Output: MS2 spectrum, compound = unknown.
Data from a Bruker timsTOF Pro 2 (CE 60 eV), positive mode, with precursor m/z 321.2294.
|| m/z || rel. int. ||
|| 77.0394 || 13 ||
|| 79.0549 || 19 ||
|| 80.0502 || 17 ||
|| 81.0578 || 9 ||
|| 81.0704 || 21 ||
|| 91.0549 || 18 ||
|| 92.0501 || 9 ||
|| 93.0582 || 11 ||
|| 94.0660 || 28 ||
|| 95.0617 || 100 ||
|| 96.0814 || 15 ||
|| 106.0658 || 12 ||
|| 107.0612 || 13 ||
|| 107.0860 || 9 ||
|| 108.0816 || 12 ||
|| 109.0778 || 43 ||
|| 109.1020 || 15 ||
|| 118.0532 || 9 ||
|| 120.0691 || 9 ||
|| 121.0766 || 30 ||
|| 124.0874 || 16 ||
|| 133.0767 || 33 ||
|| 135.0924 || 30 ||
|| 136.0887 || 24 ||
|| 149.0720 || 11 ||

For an [M+H]+ ion, the uncharged species has mass 321.2294 - 1.0073 = 320.2221 Da.
Against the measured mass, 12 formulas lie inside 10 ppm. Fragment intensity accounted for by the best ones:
C10H28N10S +0.7 ppm, 52%
C17H28N4O2 +2.8 ppm, 92%
C10H25FN10O +7.6 ppm, 68%
C12H26F2N8 -8.5 ppm, 55%
C22H28N2 -9.8 ppm, 82%
Since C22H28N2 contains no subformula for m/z 136.0887, and C17H28N4O2 yields C7H10N3+, the latter is preferred.
C17H28N4O2 accounts for the largest share of fragment intensity and is selected (+2.8 ppm, RDBE 6).
Assigned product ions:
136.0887 C7H10N3+, loss of C10H19NO2
135.0924 C8H11N2+, loss of C9H18N2O2
133.0767 C8H9N2+, loss of C9H20N2O2
121.0766 C7H9N2+, loss of C10H20N2O2
109.0778 C6H9N2+, loss of C11H20N2O2
95.0617 C5H7N2+, loss of C12H22N2O2
94.0660 C6H8N+, loss of C11H21N3O2
Substructures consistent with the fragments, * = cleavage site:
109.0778 *CC(*)c1cnn(C)c1
95.0617 *C(*)c1cnn(C)c1
Everything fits CC1CCC(O)(CN2CC(C(N)=O)C(c3cnn(C)c3)C2)CC1, a C17H28N4O2 molecule.
